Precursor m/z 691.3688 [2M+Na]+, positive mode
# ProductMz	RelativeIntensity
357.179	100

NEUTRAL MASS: 334.1893
FORMULA: C18H26N2O4
INSTRUMENT: Bruker timsTOF Pro 2
COLLISION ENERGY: 60 eV
CCS: 265.3
